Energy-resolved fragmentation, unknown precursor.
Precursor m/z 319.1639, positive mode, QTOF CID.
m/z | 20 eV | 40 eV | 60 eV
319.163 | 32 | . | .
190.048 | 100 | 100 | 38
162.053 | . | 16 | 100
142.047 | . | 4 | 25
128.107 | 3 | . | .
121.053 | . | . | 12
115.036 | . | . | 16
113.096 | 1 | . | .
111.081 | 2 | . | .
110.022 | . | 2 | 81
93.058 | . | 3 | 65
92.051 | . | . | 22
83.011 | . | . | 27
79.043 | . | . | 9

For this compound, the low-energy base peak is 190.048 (C8H7F3NO+) and the high-energy base peak is 162.053 (C7H7F3N+).
How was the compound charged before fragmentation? [M+H]+
Elemental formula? C15H21F3N2O2
Annotation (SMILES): CC(NCc1ccc(OCC(F)(F)F)nc1)C1CCCCO1
What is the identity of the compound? [1-(oxan-2-yl)ethyl]({[6-(2,2,2-trifluoroethoxy)pyridin-3-yl]methyl})amine
